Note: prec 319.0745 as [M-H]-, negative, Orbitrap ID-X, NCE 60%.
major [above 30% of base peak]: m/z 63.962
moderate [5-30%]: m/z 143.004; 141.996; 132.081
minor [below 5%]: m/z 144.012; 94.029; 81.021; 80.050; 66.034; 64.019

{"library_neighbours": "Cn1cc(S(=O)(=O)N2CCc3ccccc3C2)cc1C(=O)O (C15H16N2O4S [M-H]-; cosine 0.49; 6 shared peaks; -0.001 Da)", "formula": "C15H16N2O4S", "smiles": "OC(=O)c1cc(S(=O)(=O)N2CCCc3ccccc32)cn1C", "name": "1-methyl-4-(1,2,3,4-tetrahydroquinoline-1-sulfonyl)-1H-pyrrole-2-carboxylic acid"}
